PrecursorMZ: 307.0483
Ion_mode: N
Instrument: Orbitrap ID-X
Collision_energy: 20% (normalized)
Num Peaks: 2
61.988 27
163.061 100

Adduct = [M+Cl]-
Candidate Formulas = C9H13ClN6O2 (+0.2 ppm), C12H14F2N2OS (-2.2 ppm), C6H14ClFN6O3 (-4.0 ppm), C7H17FN4O2S2 (+4.4 ppm); 15 CHNOPSFCl formulas within 5 ppm
Formula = C9H13ClN6O2
Smiles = Cc1ncc(CNC(=O)N(CCCl)N=O)c(N)n1
Name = Nimustine
